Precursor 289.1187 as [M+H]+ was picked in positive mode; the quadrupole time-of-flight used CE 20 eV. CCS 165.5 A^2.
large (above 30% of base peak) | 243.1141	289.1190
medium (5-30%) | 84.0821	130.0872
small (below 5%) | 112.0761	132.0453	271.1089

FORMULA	C15H16N2O4
NAME	1-[2-(1,2-benzoxazol-3-yl)acetyl]-3-methylpyrrolidine-3-carboxylic acid
SMILES	CC1(C(=O)O)CCN(C(=O)Cc2noc3ccccc23)C1
